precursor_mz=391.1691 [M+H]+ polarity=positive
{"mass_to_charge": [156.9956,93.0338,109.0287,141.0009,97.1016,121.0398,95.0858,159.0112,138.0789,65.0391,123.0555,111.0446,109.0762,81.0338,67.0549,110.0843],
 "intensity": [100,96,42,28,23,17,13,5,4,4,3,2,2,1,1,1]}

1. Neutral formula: C20H26N2O4S
2. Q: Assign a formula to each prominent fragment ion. 156.9956 C6H5O3S+, 141.0009 C6H5O2S+, 93.0338 C6H5O+
3. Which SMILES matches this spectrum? C1(COc2ccc(S(=O)(=O)Nc3c(C)noc3C3CC3)cc2)CCCCC1
4. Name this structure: 4-(cyclohexylmethoxy)-N-(5-cyclopropyl-3-methyl-1,2-oxazol-4-yl)benzene-1-sulfonamide
5. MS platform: Bruker timsTOF Pro 2
6. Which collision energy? 40 eV
7. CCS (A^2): 204.2
